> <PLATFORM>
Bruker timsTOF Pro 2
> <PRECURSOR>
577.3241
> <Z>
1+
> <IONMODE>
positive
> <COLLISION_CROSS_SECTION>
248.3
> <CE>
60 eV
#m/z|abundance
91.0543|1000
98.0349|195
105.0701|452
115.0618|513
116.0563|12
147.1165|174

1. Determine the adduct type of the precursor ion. [2M+H]+
2. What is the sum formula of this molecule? C15H20N4O2
3. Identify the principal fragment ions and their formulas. 147.1165 C11H15+, 115.0618 C3H7N4O+, 105.0701 C8H9+, 98.0349 C3H4N3O+, 91.0543 C7H7+
4. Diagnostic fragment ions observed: 91.0543 = benzyl/tropylium
5. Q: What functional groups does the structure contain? amide; benzene ring
6. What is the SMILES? CC(C)CC(C(=O)NCc1n[nH]c(=O)[nH]1)c1ccccc1
7. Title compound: 4-methyl-N-[(5-oxo-4,5-dihydro-1H-1,2,4-triazol-3-yl)methyl]-2-phenylpentanamide
